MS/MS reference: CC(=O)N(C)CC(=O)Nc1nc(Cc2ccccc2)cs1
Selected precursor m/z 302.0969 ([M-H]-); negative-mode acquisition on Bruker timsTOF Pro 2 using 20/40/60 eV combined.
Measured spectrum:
strong (> 30 %): 169.032 189.049 260.087 302.098
medium (5–30 %): 97.995 112.052
weak (≤ 5 %): 154.062
